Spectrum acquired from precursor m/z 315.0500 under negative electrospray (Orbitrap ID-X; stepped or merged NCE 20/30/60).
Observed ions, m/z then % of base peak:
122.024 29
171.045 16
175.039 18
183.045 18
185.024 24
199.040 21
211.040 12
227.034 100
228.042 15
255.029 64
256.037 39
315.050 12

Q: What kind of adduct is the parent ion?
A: [M+HCOO]-
Q: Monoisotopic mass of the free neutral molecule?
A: 270.0528
Q: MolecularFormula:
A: C15H10O5
Q: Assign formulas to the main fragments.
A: 256.037 C14H8O5-, 255.029 C14H7O5-, 228.042 C13H8O4-, 227.034 C13H7O4-, 211.040 C13H7O3-, 199.040 C12H7O3-, 183.045 C12H7O2-
Q: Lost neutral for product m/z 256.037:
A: C2H3O2
Q: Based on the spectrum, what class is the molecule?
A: Benzenoids > Anthracenes > Anthraquinones
Q: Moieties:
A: ketone, phenol, benzene ring
Q: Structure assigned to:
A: emodin
Q: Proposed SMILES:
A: Oc1cc(O)cc2c1C(=O)c1c(O)cc(C)cc1C2=O
Q: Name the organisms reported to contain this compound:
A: Senna alata, Cassia javanica, Senna sophera, Cassia fastuosa, among others
